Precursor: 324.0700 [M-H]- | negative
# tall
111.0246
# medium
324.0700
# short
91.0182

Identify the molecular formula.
C15H16FNO4S
Degrees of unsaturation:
8
What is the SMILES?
c1ccc(NS(=O)(=O)CCOc2ccc(F)cc2)c(OC)c1
Instrument:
Orbitrap ID-X
Collision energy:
NCE 20/30/60 merged
